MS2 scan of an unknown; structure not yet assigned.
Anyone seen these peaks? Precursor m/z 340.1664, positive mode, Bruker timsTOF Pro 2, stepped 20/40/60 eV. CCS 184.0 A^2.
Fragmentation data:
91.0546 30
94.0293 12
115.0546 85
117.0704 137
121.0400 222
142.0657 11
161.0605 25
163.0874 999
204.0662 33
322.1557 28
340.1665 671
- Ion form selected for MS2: [M+H]+
- Monoisotopic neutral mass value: 339.1583
- Major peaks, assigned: 204.0662 C11H10NO3+; 163.0874 C9H11N2O+; 121.0400 C6H5N2O+; 117.0704 C9H9+; 115.0546 C9H7+
- Elemental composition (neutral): C19H21N3O3
- Groups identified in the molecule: carboxylic acid; amide; benzene ring; pyrazole
- Output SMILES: c1nn2c(c1C(=O)N1CCc3c(cccc3C(=O)O)C1)CC(C)CC2
- What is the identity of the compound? 2-{5-methyl-4H,5H,6H,7H-pyrazolo[1,5-a]pyridine-3-carbonyl}-1,2,3,4-tetrahydroisoquinoline-5-carboxylic acid
